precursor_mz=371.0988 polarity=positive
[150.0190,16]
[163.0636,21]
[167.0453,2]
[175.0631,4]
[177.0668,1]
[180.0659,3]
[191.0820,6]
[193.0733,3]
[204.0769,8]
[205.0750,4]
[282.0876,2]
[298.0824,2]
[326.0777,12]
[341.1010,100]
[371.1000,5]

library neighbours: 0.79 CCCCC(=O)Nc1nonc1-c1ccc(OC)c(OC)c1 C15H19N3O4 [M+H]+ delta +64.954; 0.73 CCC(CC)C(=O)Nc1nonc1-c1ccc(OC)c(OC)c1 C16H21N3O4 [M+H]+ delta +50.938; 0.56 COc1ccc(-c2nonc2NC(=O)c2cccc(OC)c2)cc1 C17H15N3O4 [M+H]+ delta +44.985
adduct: [M+H]+
formula: C17H14N4O6
fragments: 204.0769 C10H10N3O2+, 175.0631 C8H7N4O+, 150.0190 C7H4NO3+
smiles: COc1ccc(-c2nonc2NC(=O)c2cccc([N+](=O)[O-])c2)cc1OC
instrument: Bruker timsTOF Pro 2
collision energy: 20 eV
ccs: 185.3
